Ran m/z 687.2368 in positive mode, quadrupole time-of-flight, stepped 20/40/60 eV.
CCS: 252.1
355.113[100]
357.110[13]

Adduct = [2M+Na]+
Formula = C14H24N2O3S2
Precursor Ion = C28H48N4NaO6S4+
